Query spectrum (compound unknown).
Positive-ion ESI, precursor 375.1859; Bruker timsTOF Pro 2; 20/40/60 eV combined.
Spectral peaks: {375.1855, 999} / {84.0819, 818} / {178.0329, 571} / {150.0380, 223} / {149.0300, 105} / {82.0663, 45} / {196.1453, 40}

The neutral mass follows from [M+H]+ as 375.1859 - 1.0073 = 374.1786 Da.
Of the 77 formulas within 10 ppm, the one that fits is C19H26N4O2S (+2.6 ppm, RDBE 9).
The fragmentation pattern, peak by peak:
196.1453 C10H18N3O+, loss of C9H9NOS
178.0329 C9H8NOS+, loss of C10H19N3O
150.0380 C8H8NS+, loss of C11H19N3O2
149.0300 C8H7NS+, loss of C11H20N3O2
84.0819 C5H10N+, loss of C14H17N3O2S
82.0663 C5H8N+, loss of C14H19N3O2S
Formula C19H26N4O2S - structure CN1CCCC1C(=O)N1CCN(Cc2ccc3c(c2)sc(=O)n3C)CC1.
